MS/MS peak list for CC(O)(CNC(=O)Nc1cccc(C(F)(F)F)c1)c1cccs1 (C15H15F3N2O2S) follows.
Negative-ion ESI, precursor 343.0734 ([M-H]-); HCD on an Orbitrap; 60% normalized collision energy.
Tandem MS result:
(160.0381 100%) [C7H5F3N-];(41.9982 48%) [CNO-];(98.0247 15%) [C4H4NO2-];(70.0296 14%) [C3H4NO-];(82.9960 13%) [C4H3S-]
